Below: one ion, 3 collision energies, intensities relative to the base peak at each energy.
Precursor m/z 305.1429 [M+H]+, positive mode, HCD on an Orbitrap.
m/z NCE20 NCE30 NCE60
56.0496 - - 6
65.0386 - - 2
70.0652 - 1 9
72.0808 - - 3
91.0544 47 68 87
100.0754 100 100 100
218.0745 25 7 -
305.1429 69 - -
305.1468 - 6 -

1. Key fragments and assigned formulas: 218.0745 C11H12N3S+, 100.0754 C5H10NO+, 91.0544 C7H7+
2. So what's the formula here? C15H20N4OS
3. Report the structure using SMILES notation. Cn1c(CN2CCOCC2)nnc1SCc1ccccc1
